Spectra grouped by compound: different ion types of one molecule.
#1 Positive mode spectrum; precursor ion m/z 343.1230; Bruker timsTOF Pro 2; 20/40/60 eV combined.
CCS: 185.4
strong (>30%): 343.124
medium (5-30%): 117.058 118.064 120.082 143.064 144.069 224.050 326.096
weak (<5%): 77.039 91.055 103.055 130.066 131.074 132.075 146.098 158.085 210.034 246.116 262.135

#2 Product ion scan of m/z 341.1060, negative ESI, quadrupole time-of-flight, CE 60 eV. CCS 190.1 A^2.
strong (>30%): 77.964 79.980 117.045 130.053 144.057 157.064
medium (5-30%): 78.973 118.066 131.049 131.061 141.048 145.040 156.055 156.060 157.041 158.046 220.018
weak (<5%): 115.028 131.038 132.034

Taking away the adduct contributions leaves 342.1157 from 343.1230 as [M+H]+, 342.1133 from 341.1060 as [M-H]-.
{"formula": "C17H18N4O2S", "fragments": "from the [M+H]+ precursor, 326.096 C17H16N3O2S+; 144.069 C9H8N2+; 120.082 C8H10N+; 118.064 C8H8N+; 117.058 C8H7N+", "smiles": "N#Cc1cc(S(N)(=O)=O)ccc1N1CCN(c2ccccc2)CC1", "name": "3-cyano-4-(4-phenylpiperazin-1-yl)benzene-1-sulfonamide"}
